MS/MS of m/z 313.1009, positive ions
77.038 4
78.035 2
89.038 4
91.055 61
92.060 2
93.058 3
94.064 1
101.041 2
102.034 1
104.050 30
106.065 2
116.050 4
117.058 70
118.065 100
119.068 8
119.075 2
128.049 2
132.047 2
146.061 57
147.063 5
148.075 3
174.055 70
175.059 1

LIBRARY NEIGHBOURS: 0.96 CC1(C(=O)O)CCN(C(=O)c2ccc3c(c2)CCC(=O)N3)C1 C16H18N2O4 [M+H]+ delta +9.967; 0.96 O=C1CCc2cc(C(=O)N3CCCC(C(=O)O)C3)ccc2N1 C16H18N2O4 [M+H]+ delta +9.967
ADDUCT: [M+H]+
FORMULA: C17H16N2O2S
FRAGMENTS: 174.055 C10H8NO2+, 146.061 C9H8NO+, 118.065 C8H8N+, 117.058 C8H7N+, 116.050 C8H6N+, 104.050 C7H6N+, 91.055 C7H7+, 89.038 C7H5+
DIAGNOSTIC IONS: 91.055 = benzyl/tropylium, 77.038 = phenyl
SMILES: c1c(C(=O)Nc2cccc(SC)c2)ccc2c1CCC(=O)N2
INSTRUMENT: Bruker timsTOF Pro 2
COLLISION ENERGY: 60 eV
CCS: 180.5
